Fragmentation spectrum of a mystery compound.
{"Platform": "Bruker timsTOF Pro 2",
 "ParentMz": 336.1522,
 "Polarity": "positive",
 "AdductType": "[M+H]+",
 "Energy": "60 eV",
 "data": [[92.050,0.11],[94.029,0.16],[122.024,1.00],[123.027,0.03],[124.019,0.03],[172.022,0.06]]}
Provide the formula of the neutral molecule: C17H19F2N3O2. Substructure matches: amide, pyridine. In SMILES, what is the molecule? CC(C)(C)N(Cc1ccccn1)C(=O)c1ccc(OC(F)F)nc1.
